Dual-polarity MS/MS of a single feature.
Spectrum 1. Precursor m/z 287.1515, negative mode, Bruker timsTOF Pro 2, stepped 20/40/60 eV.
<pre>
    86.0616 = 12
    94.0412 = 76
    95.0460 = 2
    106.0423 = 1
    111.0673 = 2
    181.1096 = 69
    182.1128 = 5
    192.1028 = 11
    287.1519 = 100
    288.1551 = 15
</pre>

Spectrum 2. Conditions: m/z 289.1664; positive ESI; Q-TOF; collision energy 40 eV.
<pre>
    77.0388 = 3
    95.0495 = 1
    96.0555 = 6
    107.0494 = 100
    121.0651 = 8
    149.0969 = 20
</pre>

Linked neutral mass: 288.1588 from 287.1515 as [M-H]-, 288.1591 from 289.1664 as [M+H]+
formula	C15H20N4O2
fragments	from the [M+H]+ precursor, 149.0969 C10H13O+, 107.0494 C7H7O+, 96.0555 C4H6N3+
smiles	CC(NC(=O)C(C)(C)Cc1ccc(O)cc1)c1nc[nH]n1
name	3-(4-hydroxyphenyl)-2,2-dimethyl-N-[1-(1H-1,2,4-triazol-3-yl)ethyl]propanamide
